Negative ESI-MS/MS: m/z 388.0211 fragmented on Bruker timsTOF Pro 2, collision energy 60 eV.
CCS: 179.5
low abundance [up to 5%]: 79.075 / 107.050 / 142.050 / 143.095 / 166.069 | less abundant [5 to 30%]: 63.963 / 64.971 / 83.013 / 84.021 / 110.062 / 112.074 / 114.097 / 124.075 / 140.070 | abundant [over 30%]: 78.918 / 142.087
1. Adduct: [M-H]-
2. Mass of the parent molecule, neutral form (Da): 389.0296
3. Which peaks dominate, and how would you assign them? 142.087 C7H12NO2-, 140.070 C7H10NO2-, 124.075 C7H10NO-, 84.021 C4H4O2-, 83.013 C4H3O2-, 78.918 Br-, 64.971 HO2S-, 63.963 O2S-
4. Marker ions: 78.918 = bromide
5. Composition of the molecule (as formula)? C15H20BrNO4S
6. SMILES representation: O=C(O)CC1CCCN(S(=O)(=O)CCc2ccccc2Br)C1
